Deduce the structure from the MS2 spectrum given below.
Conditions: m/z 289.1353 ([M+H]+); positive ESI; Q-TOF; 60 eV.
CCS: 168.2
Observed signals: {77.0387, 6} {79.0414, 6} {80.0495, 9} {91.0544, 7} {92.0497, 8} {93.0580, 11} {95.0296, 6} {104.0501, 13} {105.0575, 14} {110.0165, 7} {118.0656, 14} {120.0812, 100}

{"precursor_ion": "C16H18FN2O2+", "formula": "C16H17FN2O2", "rdbe": "9", "smiles": "COc1ccc(F)cc1C(=O)NCC(C)c1ccncc1"}
